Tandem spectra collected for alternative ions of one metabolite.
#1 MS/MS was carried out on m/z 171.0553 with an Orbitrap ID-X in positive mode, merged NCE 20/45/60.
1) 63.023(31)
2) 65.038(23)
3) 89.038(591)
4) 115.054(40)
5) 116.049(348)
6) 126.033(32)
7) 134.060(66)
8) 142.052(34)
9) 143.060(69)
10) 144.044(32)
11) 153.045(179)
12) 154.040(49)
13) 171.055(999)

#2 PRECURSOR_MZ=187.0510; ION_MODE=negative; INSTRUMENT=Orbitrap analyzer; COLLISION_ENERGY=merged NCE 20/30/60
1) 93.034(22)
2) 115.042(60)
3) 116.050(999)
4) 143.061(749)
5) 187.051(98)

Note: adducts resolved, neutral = 188.0586 from 171.0553 as [M+H-H2O]+, 188.0583 from 187.0510 as [M-H]-.
- What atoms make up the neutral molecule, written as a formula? C10H8N2O2
- Annotate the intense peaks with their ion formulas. from the [M-H]- precursor, 143.061 C9H7N2-
- Structure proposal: O=C(O)c1ccccc1-c1cn[nH]c1
- Which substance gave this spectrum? 2-(1H-pyrazol-4-yl)benzoic acid
